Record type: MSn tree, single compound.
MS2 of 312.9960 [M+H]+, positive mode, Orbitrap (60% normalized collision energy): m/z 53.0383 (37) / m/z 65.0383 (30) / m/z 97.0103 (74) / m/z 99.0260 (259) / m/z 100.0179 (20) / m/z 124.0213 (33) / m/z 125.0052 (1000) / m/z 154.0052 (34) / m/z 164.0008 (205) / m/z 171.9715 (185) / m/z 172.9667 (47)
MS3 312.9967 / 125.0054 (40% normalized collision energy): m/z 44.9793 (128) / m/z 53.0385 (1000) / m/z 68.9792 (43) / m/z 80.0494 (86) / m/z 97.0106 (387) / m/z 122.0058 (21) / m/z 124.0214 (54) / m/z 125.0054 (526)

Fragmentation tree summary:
C13H11Cl2N2OS+, minus C7H6Cl2N2 gives C6H5OS+
{"formula": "C13H10Cl2N2OS", "smiles": "Cc1ccsc1C(=O)NN=Cc1c(Cl)cccc1Cl"}
